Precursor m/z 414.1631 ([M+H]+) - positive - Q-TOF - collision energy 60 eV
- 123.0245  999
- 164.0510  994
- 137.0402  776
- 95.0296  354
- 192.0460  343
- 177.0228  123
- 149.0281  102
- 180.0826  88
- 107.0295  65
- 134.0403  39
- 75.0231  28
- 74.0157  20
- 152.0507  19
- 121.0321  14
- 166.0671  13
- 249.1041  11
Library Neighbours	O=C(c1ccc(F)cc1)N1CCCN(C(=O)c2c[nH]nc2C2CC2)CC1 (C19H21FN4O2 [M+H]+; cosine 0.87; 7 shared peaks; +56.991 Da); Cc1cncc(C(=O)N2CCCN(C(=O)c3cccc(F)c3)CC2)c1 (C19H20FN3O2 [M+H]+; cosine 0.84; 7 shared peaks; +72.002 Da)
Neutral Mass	413.1551
Candidate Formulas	C22H21F2N3O3 (+1.8 ppm), C20H26F2NO4P (-2.2 ppm), C14H29ClN5O5P (-8.9 ppm); 138 CHNOPSFCl formulas within 10 ppm
Formula	C22H21F2N3O3
Smiles	COc1ccc(F)c2[nH]c(C(=O)N3CCCN(C(=O)c4cccc(F)c4)CC3)cc12
